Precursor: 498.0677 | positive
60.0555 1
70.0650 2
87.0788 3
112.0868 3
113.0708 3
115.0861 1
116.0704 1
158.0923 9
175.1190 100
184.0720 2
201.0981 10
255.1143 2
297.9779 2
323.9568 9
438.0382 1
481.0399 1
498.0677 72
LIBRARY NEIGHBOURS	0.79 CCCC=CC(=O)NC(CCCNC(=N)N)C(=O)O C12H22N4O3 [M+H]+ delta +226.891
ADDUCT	[M+H]+
FORMULA	C17H19N7O5S3
SMILES	NC(N)=NCCCC(NC(=O)c1sccc1NS(=O)(=O)c1cccc2nsnc12)C(=O)O
INSTRUMENT	Orbitrap ID-X
COLLISION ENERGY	NCE 20
